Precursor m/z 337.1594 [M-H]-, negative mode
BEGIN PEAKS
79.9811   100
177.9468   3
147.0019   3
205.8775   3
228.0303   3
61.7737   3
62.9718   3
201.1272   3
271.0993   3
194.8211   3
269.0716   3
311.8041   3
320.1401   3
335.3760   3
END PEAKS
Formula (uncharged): C17H26N2O3S
Major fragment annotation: 79.9811 H2NO2S-
How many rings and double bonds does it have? 6
Please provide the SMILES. CC(C)(CC(=O)N1CCC(CS(N)(=O)=O)CC1)c1ccccc1
MS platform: Bruker timsTOF Pro 2
Energy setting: 40 eV
Collision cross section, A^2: 194.5
